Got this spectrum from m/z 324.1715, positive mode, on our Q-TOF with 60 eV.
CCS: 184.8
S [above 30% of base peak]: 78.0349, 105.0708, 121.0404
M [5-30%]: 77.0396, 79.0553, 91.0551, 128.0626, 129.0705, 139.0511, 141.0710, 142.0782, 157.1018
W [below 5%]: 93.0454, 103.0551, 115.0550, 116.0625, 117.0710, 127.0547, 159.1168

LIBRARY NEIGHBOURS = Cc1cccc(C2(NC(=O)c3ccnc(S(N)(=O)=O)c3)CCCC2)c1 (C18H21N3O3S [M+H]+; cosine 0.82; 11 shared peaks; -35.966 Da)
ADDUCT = [M+H]+
CANDIDATE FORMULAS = C19H21N3O2 (+2.6 ppm), C13H23F2N3O4 (-4.5 ppm), C14H22ClN7 (+5.3 ppm), C9H25N9S2 (-9.9 ppm); 29 CHNOPSFCl formulas within 10 ppm
FORMULA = C19H21N3O2
FRAGMENTS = 142.0782 C11H10+; 129.0705 C10H9+; 121.0404 C6H5N2O+; 105.0708 C8H9+; 78.0349 C5H4N+
RDBE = 11
SMILES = NC(=O)c1ccc(C(=O)NC2(c3cccc(C)c3)CCCC2)cn1
